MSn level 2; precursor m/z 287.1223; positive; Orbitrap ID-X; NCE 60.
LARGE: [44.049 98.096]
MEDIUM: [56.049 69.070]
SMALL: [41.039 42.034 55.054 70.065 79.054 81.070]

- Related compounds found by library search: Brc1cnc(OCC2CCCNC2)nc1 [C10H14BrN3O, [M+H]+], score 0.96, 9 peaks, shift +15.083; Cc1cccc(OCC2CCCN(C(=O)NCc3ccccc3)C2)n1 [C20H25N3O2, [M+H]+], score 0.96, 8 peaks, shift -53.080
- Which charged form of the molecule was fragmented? [M+H]+
- Formula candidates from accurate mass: C13H19FN2O2S (-0.4 ppm), C12H21ClF2O3 (+1.0 ppm), C7H19ClN6O4 (-2.1 ppm), C8H20ClFN6S (+2.6 ppm); 13 CHNOPSFCl formulas within 5 ppm
- Based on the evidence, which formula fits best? C13H19FN2O2S
- Best-matching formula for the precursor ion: C13H20FN2O2S+
- What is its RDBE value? 5
- Any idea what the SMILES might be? CN(C1CCCNCC1)S(=O)(=O)c1cccc(F)c1
